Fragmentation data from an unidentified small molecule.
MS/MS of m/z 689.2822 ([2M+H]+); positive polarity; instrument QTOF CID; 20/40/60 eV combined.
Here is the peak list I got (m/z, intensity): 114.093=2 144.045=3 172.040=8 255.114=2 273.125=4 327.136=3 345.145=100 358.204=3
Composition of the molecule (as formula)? C18H20N2O5. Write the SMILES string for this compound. O=C(O)CCN(CC1CCCO1)C(=O)c1cc2ccccc2c(=O)[nH]1.
